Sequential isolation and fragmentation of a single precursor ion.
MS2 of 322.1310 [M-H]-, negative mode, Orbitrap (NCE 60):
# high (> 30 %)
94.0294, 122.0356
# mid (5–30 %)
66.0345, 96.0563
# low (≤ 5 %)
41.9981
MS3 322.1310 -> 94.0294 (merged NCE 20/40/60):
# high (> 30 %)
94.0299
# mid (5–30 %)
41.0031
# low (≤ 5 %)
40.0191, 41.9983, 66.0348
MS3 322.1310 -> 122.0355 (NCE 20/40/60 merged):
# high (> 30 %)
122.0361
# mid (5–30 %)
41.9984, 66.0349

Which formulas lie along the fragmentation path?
C17H16N5O2- -(C12H12N4O)-> C5H4NO-
C17H16N5O2- -(C12H12N2O)-> C5H4N3O-
1. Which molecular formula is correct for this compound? C17H17N5O2
2. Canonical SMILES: Cc1cn[nH]c1NC(=O)Nc1ccc(Cn2ccccc2=O)cc1
